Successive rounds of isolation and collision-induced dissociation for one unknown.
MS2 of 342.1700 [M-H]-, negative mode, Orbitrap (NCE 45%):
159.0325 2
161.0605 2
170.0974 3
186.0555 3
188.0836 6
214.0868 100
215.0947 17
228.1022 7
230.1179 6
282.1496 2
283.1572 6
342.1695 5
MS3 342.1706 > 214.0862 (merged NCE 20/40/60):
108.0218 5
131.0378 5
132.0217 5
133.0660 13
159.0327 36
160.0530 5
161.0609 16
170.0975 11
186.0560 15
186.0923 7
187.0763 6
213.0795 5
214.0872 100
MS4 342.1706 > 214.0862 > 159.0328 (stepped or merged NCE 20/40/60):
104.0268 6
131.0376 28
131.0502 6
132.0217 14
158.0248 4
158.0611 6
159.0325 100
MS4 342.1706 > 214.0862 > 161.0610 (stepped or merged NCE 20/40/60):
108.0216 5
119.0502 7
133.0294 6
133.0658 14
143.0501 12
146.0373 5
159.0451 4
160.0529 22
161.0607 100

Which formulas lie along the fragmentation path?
C20H24NO4- -(C7H12O2)-> C13H12NO2- -(C4H7)-> C9H5NO2-
C20H24NO4- -(C7H12O2)-> C13H12NO2- -(C3H3N)-> C10H9O2-
Determine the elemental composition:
C20H25NO4
Which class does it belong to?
Benzenoids > Phenol ethers > Anisoles
Compound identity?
Cilomilast
Q: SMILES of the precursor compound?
COc1ccc(C2(C#N)CCC(C(=O)O)CC2)cc1OC1CCCC1
